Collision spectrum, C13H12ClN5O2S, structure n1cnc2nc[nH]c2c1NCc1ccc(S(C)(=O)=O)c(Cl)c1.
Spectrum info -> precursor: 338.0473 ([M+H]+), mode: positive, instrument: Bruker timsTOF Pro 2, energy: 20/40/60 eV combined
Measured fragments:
77.0391 / 10 "C6H5+", 89.0390 / 6 "C7H5+",
105.0337 / 6, 124.0078 / 5 "C7H5Cl+",
141.0106 / 100, 224.0933 / 4 "C12H10N5+",
259.0623 / 16, 338.0481 / 87 "C13H13ClN5O2S+"
